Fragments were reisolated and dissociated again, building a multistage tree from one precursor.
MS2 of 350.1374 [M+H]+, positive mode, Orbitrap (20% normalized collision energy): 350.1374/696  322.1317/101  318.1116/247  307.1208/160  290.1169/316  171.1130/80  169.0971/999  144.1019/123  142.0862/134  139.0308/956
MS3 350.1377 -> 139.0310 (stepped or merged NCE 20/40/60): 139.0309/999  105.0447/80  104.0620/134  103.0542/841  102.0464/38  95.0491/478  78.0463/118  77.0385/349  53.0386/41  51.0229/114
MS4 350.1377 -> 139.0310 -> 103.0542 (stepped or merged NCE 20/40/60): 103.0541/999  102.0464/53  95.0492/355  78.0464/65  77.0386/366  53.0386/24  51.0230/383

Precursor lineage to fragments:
C16H21ClN5O2+ -(C8H13N5O2)-> C8H8Cl+ -(ClH)-> C8H7+
formula	C16H20ClN5O2
smiles	COC(=O)C1CCN(c2nnnn2CCc2ccc(Cl)cc2)CC1
